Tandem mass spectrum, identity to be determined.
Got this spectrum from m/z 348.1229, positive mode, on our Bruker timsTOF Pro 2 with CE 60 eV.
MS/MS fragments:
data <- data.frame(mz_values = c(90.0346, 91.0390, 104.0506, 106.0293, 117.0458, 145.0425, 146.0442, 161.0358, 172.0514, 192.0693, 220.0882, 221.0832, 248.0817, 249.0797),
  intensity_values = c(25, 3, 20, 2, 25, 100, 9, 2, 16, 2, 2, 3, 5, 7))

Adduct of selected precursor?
[M+H]+
Neutral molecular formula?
C17H13N7O2
Give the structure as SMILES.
NC(=O)c1n[nH]c2ccc(NC(=O)c3ccc(-n4cnnc4)cc3)cc12
Library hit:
5-[4-(4H-1,2,4-triazol-4-yl)benzamido]-1H-indazole-3-carboxamide
